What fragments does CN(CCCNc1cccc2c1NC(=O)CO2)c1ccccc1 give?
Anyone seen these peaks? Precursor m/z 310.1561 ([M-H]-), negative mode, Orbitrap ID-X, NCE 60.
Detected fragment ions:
92.0134 (3), 92.0498 (3, C6H6N-), 106.0654 (100, C7H8N-), 117.0450 (5, C7H5N2-), 119.0242 (5, C6H3N2O-), 121.0399 (2, C6H5N2O-), 132.0320 (6, C7H4N2O-), 133.0398 (45, C7H5N2O-), 134.0237 (2, C7H4NO2-), 135.0555 (10, C7H7N2O-), 146.0474 (3, C8H6N2O-), 148.0269 (2, C7H4N2O2-), 159.0551 (3, C9H7N2O-), 161.0345 (29, C8H5N2O2-), 162.0424 (34, C8H6N2O2-), 163.0501 (7, C8H7N2O2-)
